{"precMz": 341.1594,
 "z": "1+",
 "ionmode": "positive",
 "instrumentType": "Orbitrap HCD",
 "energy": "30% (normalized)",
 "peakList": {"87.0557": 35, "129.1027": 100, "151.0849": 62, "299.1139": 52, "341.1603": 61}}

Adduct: [M+Na]+
Formula: C16H22N4O3
Smiles: O=C(N)CN(Cc1nc(-c2ccc(OCC)cc2)no1)C(C)C
